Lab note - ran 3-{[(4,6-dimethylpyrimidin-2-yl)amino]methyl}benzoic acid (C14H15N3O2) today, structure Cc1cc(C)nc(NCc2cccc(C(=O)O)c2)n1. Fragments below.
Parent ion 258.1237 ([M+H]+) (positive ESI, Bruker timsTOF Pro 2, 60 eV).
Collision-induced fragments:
MAJOR: 77.0389 [C6H5+], 89.0390 [C7H5+], 107.0494 [C7H7O+], 135.0448 [C8H7O2+]. MODERATE: 79.0546 [C6H7+], 91.0546 [C7H7+]. MINOR: 117.0337 [C8H5O+], 133.0290 [C8H5O2+].
CCS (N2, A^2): 157.8
